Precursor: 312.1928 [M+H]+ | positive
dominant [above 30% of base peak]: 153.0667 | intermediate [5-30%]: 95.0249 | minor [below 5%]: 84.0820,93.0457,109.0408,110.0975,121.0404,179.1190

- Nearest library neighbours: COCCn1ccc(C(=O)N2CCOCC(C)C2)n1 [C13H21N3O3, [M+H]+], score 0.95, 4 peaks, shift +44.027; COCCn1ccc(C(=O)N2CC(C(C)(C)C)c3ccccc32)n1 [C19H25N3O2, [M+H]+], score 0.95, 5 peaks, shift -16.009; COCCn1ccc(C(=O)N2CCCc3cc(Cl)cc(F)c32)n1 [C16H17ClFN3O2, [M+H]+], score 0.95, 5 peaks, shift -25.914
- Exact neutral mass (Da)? 311.1845
- What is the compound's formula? C15H25N3O4
- Elemental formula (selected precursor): C15H26N3O4+
- MS2 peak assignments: 153.0667 C7H9N2O2+, 95.0249 C4H3N2O+
- Detected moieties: amide, methoxy, morpholine, pyrazole
- Structure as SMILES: COCCn1ccc(C(=O)N2CC(COC)OC(C)(C)C2)n1
- Name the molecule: 4-[1-(2-methoxyethyl)-1H-pyrazole-3-carbonyl]-6-(methoxymethyl)-2,2-dimethylmorpholine
- Which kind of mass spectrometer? Bruker timsTOF Pro 2
- Collision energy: 40 eV
- CCS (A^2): 175.2
